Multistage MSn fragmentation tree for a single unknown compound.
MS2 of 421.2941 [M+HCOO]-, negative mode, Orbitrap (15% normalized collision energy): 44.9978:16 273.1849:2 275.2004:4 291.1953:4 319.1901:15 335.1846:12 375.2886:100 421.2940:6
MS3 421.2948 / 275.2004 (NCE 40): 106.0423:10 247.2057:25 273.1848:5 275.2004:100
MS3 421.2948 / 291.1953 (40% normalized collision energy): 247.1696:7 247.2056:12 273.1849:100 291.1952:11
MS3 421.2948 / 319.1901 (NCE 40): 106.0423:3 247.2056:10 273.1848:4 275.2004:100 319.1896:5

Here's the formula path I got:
C25H41O5-, minus C7H14O3 gives C18H27O2-
1. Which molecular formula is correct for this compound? C24H40O3
2. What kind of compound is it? Steroids and steroid derivatives / Bile acids, alcohols and derivatives
3. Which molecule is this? Lithocholic acid
4. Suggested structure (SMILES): CC(CCC(=O)O)C1CCC2C3CCC4CC(O)CCC4(C)C3CCC12C
5. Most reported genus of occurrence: Homo
